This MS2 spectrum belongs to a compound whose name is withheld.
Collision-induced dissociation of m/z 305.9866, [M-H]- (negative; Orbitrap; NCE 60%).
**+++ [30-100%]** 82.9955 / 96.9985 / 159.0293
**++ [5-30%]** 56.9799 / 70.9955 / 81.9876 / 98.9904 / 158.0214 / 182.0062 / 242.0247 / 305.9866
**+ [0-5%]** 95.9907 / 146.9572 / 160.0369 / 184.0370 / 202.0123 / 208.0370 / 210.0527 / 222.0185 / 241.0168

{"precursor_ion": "C11H7F3NO2S2-", "formula": "C11H8F3NO2S2", "groups": "aniline nitrogen, sulfonamide, benzene ring, thiophene, trifluoromethyl", "smiles": "O=S(=O)(Nc1cccc(C(F)(F)F)c1)c1cccs1"}
